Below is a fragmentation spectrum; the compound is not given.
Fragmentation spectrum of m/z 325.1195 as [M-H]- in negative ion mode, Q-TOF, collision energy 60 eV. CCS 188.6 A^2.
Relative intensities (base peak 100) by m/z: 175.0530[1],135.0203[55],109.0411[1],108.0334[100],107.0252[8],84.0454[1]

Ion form [M-H]-; neutral M computed as 325.1195 + 1.0073 = 326.1268.
Elemental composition C18H18N2O4 (+0.4 ppm, RDBE 11), picked from 58 formulas within 10 ppm.
Going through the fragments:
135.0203 C6H3N2O2-, loss of C12H14O2
108.0334 C5H4N2O-, loss of C13H13O3
107.0252 C5H3N2O-, loss of C13H14O3
Substructures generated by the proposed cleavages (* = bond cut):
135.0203 *C(=O)Nc1cccn(*)c1=O
108.0334 *Nc1cccn(*)c1=O
107.0252 *Nc1cccn(*)c1=O
Confirmed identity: 2-({1-[(4-methylphenyl)methyl]-2-oxo-1,2-dihydropyridin-3-yl}carbamoyl)cyclopropane-1-carboxylic acid, C18H18N2O4, C(c1ccc(C)cc1)n1cccc(NC(=O)C2CC2C(=O)O)c1=O
No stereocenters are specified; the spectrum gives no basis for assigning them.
